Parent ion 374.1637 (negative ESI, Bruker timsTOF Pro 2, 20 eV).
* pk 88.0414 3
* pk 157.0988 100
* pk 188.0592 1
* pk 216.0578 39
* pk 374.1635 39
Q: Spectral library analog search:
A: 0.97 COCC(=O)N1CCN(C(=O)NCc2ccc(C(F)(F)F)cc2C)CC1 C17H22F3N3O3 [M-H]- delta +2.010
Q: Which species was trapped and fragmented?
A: [M-H]-
Q: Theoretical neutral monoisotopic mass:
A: 375.1707
Q: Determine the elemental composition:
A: C18H22FN5O3
Q: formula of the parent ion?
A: C18H21FN5O3-
Q: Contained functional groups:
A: amide; methoxy; urea; benzene ring; piperazine; imidazole; aryl fluoride
Q: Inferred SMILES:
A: COCC(=O)N1CCN(C(=O)NCc2ccc(-n3ccnc3)c(F)c2)CC1
